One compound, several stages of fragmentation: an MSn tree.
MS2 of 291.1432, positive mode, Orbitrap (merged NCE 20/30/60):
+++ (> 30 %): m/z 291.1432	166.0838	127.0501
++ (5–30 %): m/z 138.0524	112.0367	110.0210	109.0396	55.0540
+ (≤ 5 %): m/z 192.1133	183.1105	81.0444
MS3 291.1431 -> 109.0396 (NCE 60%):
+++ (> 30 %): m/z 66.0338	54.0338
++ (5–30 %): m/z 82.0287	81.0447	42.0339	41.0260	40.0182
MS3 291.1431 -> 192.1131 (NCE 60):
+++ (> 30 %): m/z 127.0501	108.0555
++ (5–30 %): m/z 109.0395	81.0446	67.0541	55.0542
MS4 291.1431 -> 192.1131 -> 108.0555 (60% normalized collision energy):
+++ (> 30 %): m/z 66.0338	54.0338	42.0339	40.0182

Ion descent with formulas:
C12H18F3N4O+ -(C7H13F3N2)-> C5H5N2O+
C12H18F3N4O+ -(C2H4F3N)-> C10H14N3O+ -(C5H8O)-> C5H6N3+
Precursor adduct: [M+H]+. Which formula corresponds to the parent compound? C12H17F3N4O. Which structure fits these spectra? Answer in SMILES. Cc1ncc(C(=O)NC2CCN(CC(F)(F)F)CC2)[nH]1. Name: 2-methyl-N-[1-(2,2,2-trifluoroethyl)piperidin-4-yl]-1H-imidazole-4-carboxamide.
